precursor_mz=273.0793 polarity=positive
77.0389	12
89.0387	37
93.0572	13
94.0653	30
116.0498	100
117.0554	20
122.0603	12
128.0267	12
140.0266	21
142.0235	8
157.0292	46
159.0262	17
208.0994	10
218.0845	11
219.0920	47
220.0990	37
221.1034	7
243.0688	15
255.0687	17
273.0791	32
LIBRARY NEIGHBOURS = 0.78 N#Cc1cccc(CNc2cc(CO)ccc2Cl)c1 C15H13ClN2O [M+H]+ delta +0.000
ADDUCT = [M+H]+
FORMULA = C15H13ClN2O
FRAGMENTS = 255.0687 C15H12ClN2+, 220.0990 C15H12N2+, 219.0920 C15H11N2+, 157.0292 C7H8ClNO+, 140.0266 C7H7ClN+, 116.0498 C8H6N+, 94.0653 C6H8N+, 89.0387 C7H5+
RDBE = 10
SMILES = N#Cc1ccccc1CNc1cc(CO)ccc1Cl
INSTRUMENT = Bruker timsTOF Pro 2
COLLISION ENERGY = 20/40/60 eV combined
CCS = 159.8
